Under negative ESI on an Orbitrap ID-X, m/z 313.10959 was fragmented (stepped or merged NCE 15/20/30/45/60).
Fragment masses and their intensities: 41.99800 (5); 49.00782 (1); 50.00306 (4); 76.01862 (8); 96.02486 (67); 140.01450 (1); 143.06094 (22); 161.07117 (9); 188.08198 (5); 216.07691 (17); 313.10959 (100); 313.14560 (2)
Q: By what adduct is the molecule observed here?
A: [M-H]-
Q: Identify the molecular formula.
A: C16H15FN4O2
Q: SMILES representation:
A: O=C(NCc1cncc(N2CCCC2=O)c1)c1cncc(F)c1
Q: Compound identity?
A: 5-fluoro-N-{[5-(2-oxopyrrolidin-1-yl)pyridin-3-yl]methyl}pyridine-3-carboxamide
